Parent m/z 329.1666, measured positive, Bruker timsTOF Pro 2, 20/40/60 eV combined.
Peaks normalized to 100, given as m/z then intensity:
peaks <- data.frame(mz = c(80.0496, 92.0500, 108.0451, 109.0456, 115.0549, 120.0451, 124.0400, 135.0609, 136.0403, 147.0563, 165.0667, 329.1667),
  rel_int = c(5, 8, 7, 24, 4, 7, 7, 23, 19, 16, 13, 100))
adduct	[M+H]+
neutral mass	328.1587
diagnostic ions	109.0456 = fluorobenzyl
formula	C19H21FN2O2
rdbe	10
smiles	CC1(C)C(c2cccc(F)c2)CCN1Cc1ncccc1C(=O)O
